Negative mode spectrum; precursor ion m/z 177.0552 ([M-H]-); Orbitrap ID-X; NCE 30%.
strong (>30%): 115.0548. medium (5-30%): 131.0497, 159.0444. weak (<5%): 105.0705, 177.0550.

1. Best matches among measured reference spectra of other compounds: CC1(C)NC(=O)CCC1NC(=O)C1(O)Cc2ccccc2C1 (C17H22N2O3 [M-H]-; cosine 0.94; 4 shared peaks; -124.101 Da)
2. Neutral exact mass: 178.0630
3. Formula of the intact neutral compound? C10H10O3
4. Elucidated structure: O=C(O)C1(O)Cc2ccccc2C1
